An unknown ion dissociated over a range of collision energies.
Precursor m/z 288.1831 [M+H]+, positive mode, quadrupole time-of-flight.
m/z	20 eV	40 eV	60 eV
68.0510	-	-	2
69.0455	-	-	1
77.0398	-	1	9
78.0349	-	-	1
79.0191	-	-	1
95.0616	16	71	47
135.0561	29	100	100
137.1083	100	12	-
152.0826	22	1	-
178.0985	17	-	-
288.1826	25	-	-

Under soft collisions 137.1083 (C8H13N2+) leads; under hard collisions 135.0561 (C7H7N2O+) leads.
Major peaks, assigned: 178.0985 C9H12N3O+, 152.0826 C7H10N3O+, 137.1083 C8H13N2+, 135.0561 C7H7N2O+, 95.0616 C5H7N2+. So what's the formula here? C15H21N5O. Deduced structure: CC(C)n1cc(C(C)NC(=O)c2cc3n(n2)CCC3)cn1. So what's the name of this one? N-{1-[1-(propan-2-yl)-1H-pyrazol-4-yl]ethyl}-4H,5H,6H-pyrrolo[1,2-b]pyrazole-2-carboxamide.
